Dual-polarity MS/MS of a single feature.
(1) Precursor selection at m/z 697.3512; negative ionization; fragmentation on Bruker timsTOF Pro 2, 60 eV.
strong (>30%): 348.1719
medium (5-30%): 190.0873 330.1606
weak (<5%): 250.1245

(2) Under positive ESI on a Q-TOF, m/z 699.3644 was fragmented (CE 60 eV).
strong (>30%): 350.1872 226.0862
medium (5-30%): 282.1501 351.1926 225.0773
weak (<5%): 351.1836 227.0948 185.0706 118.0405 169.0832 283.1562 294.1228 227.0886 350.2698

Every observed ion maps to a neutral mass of 349.1792 from 697.3512 as [2M-H]-; 349.1786 from 699.3644 as [2M+H]+.
Which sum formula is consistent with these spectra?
C21H23N3O2
Annotated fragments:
from the [2M+H]+ precursor, 350.1872 C21H24N3O2+, 282.1501 C18H20NO2+, 226.0862 C14H12NO2+, 185.0706 C11H9N2O+
SMILES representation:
c1(C(=O)Nc2cc(C(C)(C)C)ccc2O)cccc(Cn2ccnc2)c1
